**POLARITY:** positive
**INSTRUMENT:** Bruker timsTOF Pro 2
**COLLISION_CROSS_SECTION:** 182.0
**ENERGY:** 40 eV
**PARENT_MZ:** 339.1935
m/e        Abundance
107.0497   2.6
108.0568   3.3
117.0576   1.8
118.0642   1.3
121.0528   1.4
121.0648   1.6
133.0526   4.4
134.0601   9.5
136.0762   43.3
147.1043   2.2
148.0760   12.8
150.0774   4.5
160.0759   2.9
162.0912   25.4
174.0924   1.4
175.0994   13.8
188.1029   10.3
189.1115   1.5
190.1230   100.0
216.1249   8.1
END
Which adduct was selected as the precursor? [M+H]+. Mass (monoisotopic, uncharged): 338.1855. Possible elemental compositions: C17H26F4O2 (-2.0 ppm), C18H22N6O (+2.1 ppm), C15H26N6OS (-7.9 ppm); 35 CHNOPSFCl formulas within 10 ppm. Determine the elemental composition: C18H22N6O. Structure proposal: COc1cccc(N2CCC(Nc3ncnc4c3cnn4C)CC2)c1.
